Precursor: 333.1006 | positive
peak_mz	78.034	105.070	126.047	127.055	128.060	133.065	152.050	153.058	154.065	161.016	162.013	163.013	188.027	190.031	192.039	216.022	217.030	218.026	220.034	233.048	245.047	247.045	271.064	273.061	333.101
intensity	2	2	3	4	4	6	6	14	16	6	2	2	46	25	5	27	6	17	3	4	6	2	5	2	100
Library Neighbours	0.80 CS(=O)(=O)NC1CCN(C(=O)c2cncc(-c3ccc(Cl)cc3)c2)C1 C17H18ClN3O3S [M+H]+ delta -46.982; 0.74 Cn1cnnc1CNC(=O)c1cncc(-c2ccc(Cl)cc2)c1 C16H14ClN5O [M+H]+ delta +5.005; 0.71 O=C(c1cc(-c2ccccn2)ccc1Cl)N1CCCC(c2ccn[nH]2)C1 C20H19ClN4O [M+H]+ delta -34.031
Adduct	[M+H]+
Neutral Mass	332.0928
Candidate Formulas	C17H17ClN2O3 (+1.7 ppm), C12H17FN4O4S (-6.4 ppm), C10H11F3N8O2 (-7.2 ppm); 83 CHNOPSFCl formulas within 10 ppm
Formula	C17H17ClN2O3
Fragments	271.064 C15H12ClN2O+; 245.047 C13H10ClN2O+; 233.048 C12H10ClN2O+; 216.022 C12H7ClNO+; 188.027 C11H7ClN+; 154.065 C11H8N+; 153.058 C11H7N+; 152.050 C11H6N+
Smiles	O=C(NCC1COCCO1)c1cncc(-c2ccc(Cl)cc2)c1
Instrument	Bruker timsTOF Pro 2
Collision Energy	20/40/60 eV combined
Ccs	188.6
